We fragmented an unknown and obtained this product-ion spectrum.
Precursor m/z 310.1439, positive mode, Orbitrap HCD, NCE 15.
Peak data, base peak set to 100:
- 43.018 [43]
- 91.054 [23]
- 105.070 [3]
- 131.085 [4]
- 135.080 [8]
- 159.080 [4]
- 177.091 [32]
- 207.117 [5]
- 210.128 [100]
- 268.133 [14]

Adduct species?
[M+H]+
Diagnostic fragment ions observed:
91.054 = benzyl/tropylium
Proposed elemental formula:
C19H19NO3
Unsaturation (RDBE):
11
Please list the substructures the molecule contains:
ester, lactam, benzene ring
Structure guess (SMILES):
CC(=O)OC1C(=O)N(Cc2ccccc2)C1c1ccc(C)cc1
